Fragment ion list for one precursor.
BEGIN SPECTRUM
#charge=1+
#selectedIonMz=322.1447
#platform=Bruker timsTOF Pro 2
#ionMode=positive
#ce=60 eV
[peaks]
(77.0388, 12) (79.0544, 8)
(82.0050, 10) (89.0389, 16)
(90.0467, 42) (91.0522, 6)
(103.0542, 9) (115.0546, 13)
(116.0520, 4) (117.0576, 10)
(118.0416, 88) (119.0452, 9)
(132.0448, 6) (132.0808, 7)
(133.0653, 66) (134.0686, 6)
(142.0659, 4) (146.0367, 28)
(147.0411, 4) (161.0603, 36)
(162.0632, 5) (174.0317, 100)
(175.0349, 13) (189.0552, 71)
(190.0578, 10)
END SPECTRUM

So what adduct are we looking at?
[M+H]+
Precursor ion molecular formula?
C20H20NO3+
Product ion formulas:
189.0552 C11H9O3+, 161.0603 C10H9O2+, 146.0367 C9H6O2+, 133.0653 C9H9O+, 118.0416 C8H6O+, 115.0546 C9H7+, 90.0467 C7H6+, 89.0389 C7H5+
What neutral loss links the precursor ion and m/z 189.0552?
C9H11N
Any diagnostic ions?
77.0388 = phenyl
What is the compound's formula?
C20H19NO3
Give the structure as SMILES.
COc1ccc2oc(C)c(C(=O)N3c4ccccc4CC3C)c2c1
Molecule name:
1-(5-methoxy-2-methyl-1-benzofuran-3-carbonyl)-2-methyl-2,3-dihydro-1H-indole
